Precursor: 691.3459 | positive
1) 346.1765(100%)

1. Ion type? [2M+H]+
2. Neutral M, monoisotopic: 345.1689
3. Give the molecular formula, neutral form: C18H23N3O4
4. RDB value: 9
5. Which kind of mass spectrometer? Bruker timsTOF Pro 2
6. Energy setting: 20 eV
7. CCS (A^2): 265.1
